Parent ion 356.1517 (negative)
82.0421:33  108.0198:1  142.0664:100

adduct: [M-H]-
candidate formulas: C21H19N5O (0.0 ppm), C11H25FN5O5P (+3.5 ppm), C18H29ClNO2P (-9.7 ppm); 54 CHNOPSFCl formulas within 10 ppm
formula: C21H19N5O
fragments: 142.0664 C10H8N-, 82.0421 C3H4N3-
name: 1-(naphthalen-1-yl)-3-{1-[2-(pyridin-4-yl)ethyl]-1H-pyrazol-3-yl}urea
smiles: O=C(Nc1ccn(CCc2ccncc2)n1)Nc1cccc2ccccc12
instrument: Bruker timsTOF Pro 2
collision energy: 40 eV
ccs: 198.1
